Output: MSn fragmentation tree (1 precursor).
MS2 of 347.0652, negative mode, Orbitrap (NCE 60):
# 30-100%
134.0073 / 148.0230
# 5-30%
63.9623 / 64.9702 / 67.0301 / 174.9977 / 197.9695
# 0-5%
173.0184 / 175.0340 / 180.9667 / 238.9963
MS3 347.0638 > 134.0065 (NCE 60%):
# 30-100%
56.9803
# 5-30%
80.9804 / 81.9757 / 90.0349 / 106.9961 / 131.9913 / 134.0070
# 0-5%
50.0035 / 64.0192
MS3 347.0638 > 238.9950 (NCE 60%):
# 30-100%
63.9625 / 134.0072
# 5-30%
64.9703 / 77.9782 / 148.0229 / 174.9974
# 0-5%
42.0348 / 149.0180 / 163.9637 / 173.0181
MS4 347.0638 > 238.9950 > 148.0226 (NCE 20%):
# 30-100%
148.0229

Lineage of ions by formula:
C15H15N4O2S2- -(C8H11N3O2S)-> C7H4NS-
C15H15N4O2S2- -(C6H8N2)-> C9H7N2O2S2-
- Give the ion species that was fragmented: [M-H]-
- Identify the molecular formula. C15H16N4O2S2
- Structure, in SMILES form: O=S(=O)(NC1CC(Cn2cccn2)C1)c1cnc2ccsc2c1
